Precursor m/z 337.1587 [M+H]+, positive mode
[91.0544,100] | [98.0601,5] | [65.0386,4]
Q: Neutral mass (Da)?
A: 336.1508
Q: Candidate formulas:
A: C17H24N2O3S (+2.0 ppm), C16H29ClO3S (-3.5 ppm), C9H20F4N6O3 (-5.6 ppm), C11H24ClF3N4O2 (-7.6 ppm); 50 CHNOPSFCl formulas within 10 ppm
Q: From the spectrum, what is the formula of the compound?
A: C17H24N2O3S
Q: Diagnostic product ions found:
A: 91.0544 = benzyl/tropylium
Q: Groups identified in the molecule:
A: amide; sulfonamide; benzene ring; piperidine; pyrrolidine
Q: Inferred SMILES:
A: O=C(C1CCCN(S(=O)(=O)Cc2ccccc2)C1)N1CCCC1
Q: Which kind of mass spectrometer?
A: Bruker timsTOF Pro 2
Q: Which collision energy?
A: 60 eV
Q: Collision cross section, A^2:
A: 175.8
